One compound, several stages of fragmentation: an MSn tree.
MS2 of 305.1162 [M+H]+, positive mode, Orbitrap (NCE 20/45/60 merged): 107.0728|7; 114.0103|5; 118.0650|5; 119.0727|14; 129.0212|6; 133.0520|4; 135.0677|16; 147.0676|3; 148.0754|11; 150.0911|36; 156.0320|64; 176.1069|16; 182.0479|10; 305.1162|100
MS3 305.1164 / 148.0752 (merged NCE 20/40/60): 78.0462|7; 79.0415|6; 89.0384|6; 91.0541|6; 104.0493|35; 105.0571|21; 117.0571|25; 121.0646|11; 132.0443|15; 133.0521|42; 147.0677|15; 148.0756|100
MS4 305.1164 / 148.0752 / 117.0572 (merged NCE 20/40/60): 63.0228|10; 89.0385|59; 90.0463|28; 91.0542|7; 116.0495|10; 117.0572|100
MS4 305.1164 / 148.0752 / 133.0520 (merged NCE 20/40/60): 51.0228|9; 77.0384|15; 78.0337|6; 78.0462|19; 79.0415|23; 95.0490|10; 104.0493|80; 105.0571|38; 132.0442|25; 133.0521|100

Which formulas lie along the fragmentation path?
C15H18ClN4O+, minus C6H8ClN3 gives C9H10NO+, minus CH3O gives C8H7N+
C15H18ClN4O+, minus C6H8ClN3 gives C9H10NO+, minus CH3 gives C8H7NO+
Neutral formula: C15H17ClN4O. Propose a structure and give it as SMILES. C1CN(c2ncc(Cl)cn2)CCN1c1cccc(OC)c1.
